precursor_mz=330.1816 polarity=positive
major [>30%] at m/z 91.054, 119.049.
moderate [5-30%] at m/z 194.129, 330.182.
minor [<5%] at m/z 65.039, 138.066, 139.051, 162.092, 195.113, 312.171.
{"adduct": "[M+H]+", "candidate_formulas": "C18H23N3O3 (+1.2 ppm), C16H20FN7 (-6.4 ppm), C11H28N3O6P (+8.4 ppm); 36 CHNOPSFCl formulas within 10 ppm", "formula": "C18H23N3O3", "smiles": "C(=O)(NCCNC(=O)c1cc(C(C)CC)no1)c1cccc(C)c1", "instrument": "Bruker timsTOF Pro 2", "collision_energy": "stepped 20/40/60 eV", "ccs": "190.4"}
